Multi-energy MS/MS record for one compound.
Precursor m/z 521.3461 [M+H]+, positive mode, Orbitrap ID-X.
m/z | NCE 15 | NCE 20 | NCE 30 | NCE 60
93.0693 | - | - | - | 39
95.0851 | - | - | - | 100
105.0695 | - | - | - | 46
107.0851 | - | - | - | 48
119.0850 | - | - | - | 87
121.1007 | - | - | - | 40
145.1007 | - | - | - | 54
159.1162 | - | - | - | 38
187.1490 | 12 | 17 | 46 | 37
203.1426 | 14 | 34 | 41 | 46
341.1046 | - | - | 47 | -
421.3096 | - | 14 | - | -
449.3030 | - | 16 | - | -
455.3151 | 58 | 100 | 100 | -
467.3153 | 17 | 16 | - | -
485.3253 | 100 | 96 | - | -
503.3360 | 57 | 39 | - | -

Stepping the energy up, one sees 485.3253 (C30H45O5+) lose its lead to 95.0851 (C7H11+).
1. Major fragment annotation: 503.3360 C30H47O6+, 485.3253 C30H45O5+, 467.3153 C30H43O4+, 455.3151 C29H43O4+, 449.3030 C30H41O3+, 421.3096 C29H41O2+, 203.1426 C14H19O+, 187.1490 C14H19+
2. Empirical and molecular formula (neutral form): C30H48O7
3. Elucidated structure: C1C=C2C3CC(C)(C)CCC3(C(=O)O)C(O)CC2(C)C2(C)CCC3C(C)(CC(O)C(O)C3(CO)CO)C12
4. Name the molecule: Platicodigenin
5. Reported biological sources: Platycodon grandiflorus
